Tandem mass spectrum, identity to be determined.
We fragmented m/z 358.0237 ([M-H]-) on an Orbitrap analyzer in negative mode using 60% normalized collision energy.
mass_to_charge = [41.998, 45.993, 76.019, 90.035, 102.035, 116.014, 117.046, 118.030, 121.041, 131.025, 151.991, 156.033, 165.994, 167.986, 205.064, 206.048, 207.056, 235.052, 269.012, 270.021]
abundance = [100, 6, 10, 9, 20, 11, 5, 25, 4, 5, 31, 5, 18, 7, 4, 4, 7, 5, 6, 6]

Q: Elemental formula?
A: C16H10ClN3O5
Q: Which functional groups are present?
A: imide; phenol; aniline nitrogen; nitro; benzene ring; aryl chloride
Q: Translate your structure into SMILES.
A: O=C1NC(=O)C(c2ccccc2[N+](=O)[O-])=C1Nc1ccc(O)c(Cl)c1
